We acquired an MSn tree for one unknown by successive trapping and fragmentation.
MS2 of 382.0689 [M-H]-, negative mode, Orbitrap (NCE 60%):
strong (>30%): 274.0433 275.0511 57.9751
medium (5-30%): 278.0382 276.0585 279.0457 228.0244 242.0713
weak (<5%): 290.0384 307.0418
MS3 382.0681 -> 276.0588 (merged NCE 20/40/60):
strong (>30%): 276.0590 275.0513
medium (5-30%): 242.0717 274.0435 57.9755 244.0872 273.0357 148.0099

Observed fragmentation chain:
C19H16N3O2S2- -(C3H6O2S)-> C16H10N3S-
Q: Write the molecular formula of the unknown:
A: C19H17N3O2S2
Q: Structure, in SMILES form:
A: CC(C)S(=O)(=O)c1ccc2nccc(Nc3ccc4scnc4c3)c2c1
